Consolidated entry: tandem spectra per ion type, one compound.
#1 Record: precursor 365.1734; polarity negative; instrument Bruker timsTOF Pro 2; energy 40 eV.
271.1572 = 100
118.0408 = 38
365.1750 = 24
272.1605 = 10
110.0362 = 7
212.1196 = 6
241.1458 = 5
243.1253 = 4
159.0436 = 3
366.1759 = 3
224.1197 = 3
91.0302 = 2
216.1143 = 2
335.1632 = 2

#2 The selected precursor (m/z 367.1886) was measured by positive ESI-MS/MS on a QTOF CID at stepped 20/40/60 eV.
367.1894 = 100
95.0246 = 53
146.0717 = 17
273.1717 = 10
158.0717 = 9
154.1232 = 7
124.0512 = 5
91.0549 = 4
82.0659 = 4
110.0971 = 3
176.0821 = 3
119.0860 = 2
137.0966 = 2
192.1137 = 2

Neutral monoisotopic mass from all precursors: 366.1807 from 365.1734 as [M-H]-; 366.1813 from 367.1886 as [M+H]+.
{"formula": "C19H22N6O2", "fragments": "from the [M+H]+ precursor, 273.1717 C15H21N4O+; 158.0717 C9H8N3+; 154.1232 C9H16NO+; 146.0717 C8H8N3+; 95.0246 C4H3N2O+", "smiles": "N#Cc1ccc(NC2CCOC2C2CCN(C(=O)c3cc[nH]n3)CC2)nc1"}
